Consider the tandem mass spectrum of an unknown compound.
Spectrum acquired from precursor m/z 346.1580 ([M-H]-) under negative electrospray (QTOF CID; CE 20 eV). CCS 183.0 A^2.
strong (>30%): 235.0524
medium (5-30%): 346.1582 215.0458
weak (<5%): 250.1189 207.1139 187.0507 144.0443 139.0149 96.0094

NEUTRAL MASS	347.1645
PRECURSOR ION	C18H21FN3O3-
FORMULA	C18H22FN3O3
GROUPS	amide, benzene ring, piperidine, aryl fluoride
SMILES	NC(=O)CC(NC(=O)c1ccccc1F)C(=O)N1CCCC2(CC2)C1
